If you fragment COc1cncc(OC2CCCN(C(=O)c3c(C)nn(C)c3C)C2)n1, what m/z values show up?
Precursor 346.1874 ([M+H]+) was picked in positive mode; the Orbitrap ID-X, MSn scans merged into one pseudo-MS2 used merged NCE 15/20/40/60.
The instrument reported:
mz 41.039 intensity 2
mz 42.034 intensity 3
mz 43.029 intensity 3
mz 53.039 intensity 4
mz 56.049 intensity 7
mz 65.038 intensity 7
mz 66.046 intensity 8
mz 67.018 intensity 4
mz 68.049 intensity 3
mz 79.054 intensity 6
mz 81.070 intensity 2
mz 137.071 intensity 100
mz 220.144 intensity 10
mz 346.187 intensity 9
